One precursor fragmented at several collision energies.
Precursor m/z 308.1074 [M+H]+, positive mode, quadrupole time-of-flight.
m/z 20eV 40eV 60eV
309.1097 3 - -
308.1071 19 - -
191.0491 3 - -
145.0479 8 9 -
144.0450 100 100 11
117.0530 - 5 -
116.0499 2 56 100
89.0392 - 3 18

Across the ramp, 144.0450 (C9H6NO+) is the base peak at the low end and 116.0499 (C8H6N+) at the high end.
1. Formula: C14H17N3O3S
2. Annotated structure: NS(=O)(=O)CC1CCN(C(=O)c2cccc3cc[nH]c23)C1
